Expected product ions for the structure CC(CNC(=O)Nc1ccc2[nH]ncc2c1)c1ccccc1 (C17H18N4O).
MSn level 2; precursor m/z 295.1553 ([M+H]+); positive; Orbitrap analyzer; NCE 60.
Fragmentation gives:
strong (>30%): 134.0712 [C7H8N3+] 107.0602 91.0539 [C7H7+]
medium (5-30%): 160.0505 [C8H6N3O+] 133.0634 [C7H7N3+] 132.0555 [C7H6N3+] 117.0445 [C7H5N2+] 80.0492
weak (<5%): 135.0553 105.0445 90.0336
